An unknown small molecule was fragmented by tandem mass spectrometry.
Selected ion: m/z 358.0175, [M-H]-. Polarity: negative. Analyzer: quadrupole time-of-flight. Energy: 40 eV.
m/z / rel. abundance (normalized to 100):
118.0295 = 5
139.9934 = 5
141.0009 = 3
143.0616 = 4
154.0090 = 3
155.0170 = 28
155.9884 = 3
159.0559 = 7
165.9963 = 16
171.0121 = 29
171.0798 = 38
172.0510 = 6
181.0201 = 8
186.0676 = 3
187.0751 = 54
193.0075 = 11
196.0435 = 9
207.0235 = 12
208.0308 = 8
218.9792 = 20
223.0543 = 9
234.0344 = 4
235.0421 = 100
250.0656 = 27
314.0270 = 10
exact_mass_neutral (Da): 359.0246. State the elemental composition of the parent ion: C12H12N3O6S2-. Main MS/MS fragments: 314.0270 C11H12N3O4S2-; 218.9792 C7H7O4S2-; 155.0170 C7H7O2S-. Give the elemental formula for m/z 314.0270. C11H12N3O4S2-. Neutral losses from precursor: CO2 (carbon dioxide) to 314.0270. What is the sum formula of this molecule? C12H13N3O6S2. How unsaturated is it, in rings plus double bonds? 8. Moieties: carboxylic acid; sulfone; sulfonamide; benzene ring; pyrazole. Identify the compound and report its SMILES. Cn1ncc(NS(=O)(=O)c2ccc(S(C)(=O)=O)cc2)c1C(=O)O.
